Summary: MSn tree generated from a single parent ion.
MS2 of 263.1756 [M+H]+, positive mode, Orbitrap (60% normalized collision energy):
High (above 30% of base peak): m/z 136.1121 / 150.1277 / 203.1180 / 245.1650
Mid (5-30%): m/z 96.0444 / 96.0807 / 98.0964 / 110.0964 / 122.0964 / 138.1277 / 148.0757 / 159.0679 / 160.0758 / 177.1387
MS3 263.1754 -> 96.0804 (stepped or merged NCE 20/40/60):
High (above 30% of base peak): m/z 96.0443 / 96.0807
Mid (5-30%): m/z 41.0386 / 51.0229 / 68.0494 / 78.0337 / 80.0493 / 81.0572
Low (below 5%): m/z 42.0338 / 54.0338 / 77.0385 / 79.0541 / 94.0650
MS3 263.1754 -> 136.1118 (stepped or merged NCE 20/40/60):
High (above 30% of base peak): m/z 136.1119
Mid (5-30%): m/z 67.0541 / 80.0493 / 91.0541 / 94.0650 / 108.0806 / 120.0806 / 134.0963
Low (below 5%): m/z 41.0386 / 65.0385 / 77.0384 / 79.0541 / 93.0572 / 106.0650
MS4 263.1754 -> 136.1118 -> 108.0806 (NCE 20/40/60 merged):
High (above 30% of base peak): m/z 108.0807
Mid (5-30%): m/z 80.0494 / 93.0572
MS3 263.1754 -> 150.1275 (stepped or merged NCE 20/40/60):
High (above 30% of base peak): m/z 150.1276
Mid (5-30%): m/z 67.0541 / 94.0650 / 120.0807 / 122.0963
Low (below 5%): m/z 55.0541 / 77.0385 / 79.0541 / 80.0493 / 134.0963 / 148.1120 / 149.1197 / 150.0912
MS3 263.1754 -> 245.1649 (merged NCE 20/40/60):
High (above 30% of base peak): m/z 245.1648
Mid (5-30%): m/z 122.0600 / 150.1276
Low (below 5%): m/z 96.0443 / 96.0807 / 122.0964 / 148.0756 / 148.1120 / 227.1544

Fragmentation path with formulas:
C15H23N2O2+ -(C9H13NO2)-> C6H10N+
C15H23N2O2+ -(C6H9NO2)-> C9H14N+ -(C2H4)-> C7H10N+
C15H23N2O2+ -(C5H7NO2)-> C10H16N+
C15H23N2O2+ -(H2O)-> C15H21N2O+
Which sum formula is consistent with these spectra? C15H22N2O2. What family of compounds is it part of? Alkaloids and derivatives > Lupin alkaloids > Matrine alkaloids. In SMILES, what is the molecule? O=C1C=CCC2C3CCC[N+]4([O-])CCCC(CN12)C34. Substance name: Oxysophocarpine.
